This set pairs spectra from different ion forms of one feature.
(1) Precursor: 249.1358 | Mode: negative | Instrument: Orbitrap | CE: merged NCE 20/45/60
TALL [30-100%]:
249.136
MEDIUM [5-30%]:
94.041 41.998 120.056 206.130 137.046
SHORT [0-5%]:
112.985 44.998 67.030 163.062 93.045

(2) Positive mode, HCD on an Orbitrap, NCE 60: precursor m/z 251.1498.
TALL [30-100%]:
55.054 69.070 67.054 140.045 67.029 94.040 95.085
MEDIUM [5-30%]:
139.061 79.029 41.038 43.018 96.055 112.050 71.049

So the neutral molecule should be 250.1431 from 249.1358 as [M-H]-, 250.1425 from 251.1498 as [M+H]+.
What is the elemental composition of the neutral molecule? C12H18N4O2. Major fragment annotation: from the [M-H]- precursor, 206.130 C11H16N3O-; 137.046 C5H5N4O-; 120.056 C6H6N3-; 94.041 C4H4N3-; 41.998 CNO-. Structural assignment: CC(Nc1ccc(C(N)=O)nn1)C1CCOCC1.
